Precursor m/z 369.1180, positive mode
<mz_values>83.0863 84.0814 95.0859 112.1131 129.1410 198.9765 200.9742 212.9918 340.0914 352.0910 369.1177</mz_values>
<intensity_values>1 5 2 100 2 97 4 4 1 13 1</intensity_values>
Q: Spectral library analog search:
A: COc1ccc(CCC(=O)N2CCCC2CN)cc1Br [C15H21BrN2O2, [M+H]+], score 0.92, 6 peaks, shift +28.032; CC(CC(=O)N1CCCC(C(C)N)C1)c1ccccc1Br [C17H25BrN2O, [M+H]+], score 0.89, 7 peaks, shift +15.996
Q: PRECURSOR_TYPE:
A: [M+H]+
Q: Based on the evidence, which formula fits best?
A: C17H25BrN2O2
Q: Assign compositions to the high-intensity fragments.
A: 352.0910 C17H23BrNO2+; 212.9918 C9H10BrO+; 198.9765 C8H8BrO+; 112.1131 C7H14N+; 84.0814 C5H10N+
Q: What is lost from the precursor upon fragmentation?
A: H3N (ammonia) to 352.0910
Q: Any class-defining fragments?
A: 84.0814 = tetrahydropyridinium (piperidine type)
Q: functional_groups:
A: amide, methoxy, primary amine, benzene ring, piperidine, aryl bromide
Q: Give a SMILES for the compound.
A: COc1ccc(CCC(=O)N2CCCC(C(C)N)C2)cc1Br
Q: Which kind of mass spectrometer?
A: Bruker timsTOF Pro 2
Q: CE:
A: 40 eV
Q: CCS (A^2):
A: 169.2
